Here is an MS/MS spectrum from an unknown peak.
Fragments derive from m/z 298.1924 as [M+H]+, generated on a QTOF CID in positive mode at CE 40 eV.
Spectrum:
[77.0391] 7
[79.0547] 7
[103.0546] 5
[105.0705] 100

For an [M+H]+ ion, the uncharged species has mass 298.1924 - 1.0073 = 297.1851 Da.
Of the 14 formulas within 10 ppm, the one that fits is C18H23N3O (+3.4 ppm, RDBE 9).
Fragment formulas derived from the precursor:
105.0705 C8H9+, loss of C10H15N3O
103.0546 C8H7+, loss of C10H17N3O
79.0547 C6H7+, loss of C12H17N3O
77.0391 C6H5+, loss of C12H19N3O; phenyl
So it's Cc1cccc(Cn2nc(C(C)(C)C)c(CCC#N)c2O)c1, which fits C18H23N3O.
Alternative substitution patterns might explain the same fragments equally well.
